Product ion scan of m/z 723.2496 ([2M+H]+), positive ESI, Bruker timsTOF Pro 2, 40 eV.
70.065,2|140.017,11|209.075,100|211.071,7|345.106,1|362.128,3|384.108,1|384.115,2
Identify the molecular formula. C16H19N5O3S
Which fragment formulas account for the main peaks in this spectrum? 209.075 C10H13N2OS+; 140.017 C6H6NOS+
Suggested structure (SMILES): N1(Cc2cc(C(N)=O)cs2)CCCC1c1nc(C(=O)NC2CC2)no1
